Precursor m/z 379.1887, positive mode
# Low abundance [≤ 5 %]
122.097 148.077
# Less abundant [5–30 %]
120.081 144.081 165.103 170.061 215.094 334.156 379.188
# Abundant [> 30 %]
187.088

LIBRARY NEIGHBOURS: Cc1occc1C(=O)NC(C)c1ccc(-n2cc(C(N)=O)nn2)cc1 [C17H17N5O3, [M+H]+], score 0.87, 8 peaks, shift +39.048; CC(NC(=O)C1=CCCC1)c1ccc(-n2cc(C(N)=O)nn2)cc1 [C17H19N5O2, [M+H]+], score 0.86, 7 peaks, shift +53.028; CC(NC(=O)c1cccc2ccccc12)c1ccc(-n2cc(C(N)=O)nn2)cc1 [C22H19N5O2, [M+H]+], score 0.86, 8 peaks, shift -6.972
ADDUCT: [M+H]+
NEUTRAL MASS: 378.1804
FORMULA: C20H22N6O2
PRECURSOR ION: C20H23N6O2+
FRAGMENTS: 215.094 C11H11N4O+, 165.103 C9H13N2O+, 148.077 C9H10NO+, 120.081 C8H10N+
SMILES: CC(NC(=O)c1cccc(N(C)C)c1)c1ccc(-n2cc(C(N)=O)nn2)cc1
INSTRUMENT: Bruker timsTOF Pro 2
COLLISION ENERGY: 20 eV
CCS: 189.4
